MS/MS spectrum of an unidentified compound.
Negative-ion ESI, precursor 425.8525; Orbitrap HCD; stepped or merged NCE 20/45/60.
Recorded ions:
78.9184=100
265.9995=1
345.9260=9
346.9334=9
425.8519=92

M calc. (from [M-H]-): 425.8525 + 1.0073 = 426.8598 Da
Allowing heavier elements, C15H8Br2ClNO2 fits at -2.9 ppm (RDBE 11).
The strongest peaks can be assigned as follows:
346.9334 C15H7BrClNO2-, loss of a bromine radical (Br)
345.9260 C15H6BrClNO2-, loss of hydrogen bromide (BrH)
78.9184 Br-, loss of C15H7BrClNO2; bromide
Our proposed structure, O=C1Nc2ccc(Cl)cc2C1=Cc1cc(Br)c(O)c(Br)c1, matches the formula C15H8Br2ClNO2.
